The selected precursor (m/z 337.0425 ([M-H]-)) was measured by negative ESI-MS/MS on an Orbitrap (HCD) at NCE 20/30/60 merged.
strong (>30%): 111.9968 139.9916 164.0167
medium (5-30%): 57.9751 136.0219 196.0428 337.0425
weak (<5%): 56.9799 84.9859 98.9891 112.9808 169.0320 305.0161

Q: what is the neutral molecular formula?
C13H14N4O3S2
2D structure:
COC(=O)c1c(NC(=O)CSc2ncn[nH]2)sc2c1CCC2
Which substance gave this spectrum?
methyl 2-{[(1H-1,2,4-triazol-3-ylsulfanyl)acetyl]amino}-5,6-dihydro-4H-cyclopenta[b]thiophene-3-carboxylate
